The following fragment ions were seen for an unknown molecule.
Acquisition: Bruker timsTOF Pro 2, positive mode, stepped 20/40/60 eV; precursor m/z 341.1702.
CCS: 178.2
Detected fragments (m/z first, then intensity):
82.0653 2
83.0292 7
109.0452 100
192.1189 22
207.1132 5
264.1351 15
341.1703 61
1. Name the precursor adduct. [M+H]+
2. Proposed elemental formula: C17H25FN2O2S
3. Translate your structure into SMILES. O=S(=O)(CC1CCC1)NC1CCN(Cc2ccccc2F)CC1
4. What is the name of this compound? 1-cyclobutyl-N-{1-[(2-fluorophenyl)methyl]piperidin-4-yl}methanesulfonamide
